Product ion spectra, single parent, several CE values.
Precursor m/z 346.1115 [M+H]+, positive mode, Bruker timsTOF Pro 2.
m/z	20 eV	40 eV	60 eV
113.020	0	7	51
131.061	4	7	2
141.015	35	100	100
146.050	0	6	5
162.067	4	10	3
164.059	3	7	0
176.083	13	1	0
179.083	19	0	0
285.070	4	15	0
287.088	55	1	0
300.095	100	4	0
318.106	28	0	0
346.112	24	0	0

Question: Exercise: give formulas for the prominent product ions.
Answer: 141.015 C7H3F2O+; 113.020 C6H3F2+
Question: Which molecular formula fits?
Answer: C16H13F2N5O2
Question: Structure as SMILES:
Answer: COc1ccc(NC(=O)c2c(F)cccc2F)cc1-n1nnnc1C
